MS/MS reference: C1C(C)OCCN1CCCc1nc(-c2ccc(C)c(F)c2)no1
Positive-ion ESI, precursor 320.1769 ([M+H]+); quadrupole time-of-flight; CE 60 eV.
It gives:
+++, > 30 % at m/z 109.0450 [C7H6F+], 149.0520 [C8H6FN2+], 177.0466 [C9H6FN2O+].
++, 5–30 % at m/z 83.0295, 97.0453 [C6H6F+], 114.0920 [C6H12NO+], 136.0567.
+, ≤ 5 % at m/z 82.0654 [C5H8N+], 122.0403, 162.0719, 163.0691 [C9H8FN2+], 175.0665 [C10H8FN2+].
CCS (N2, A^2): 171.0
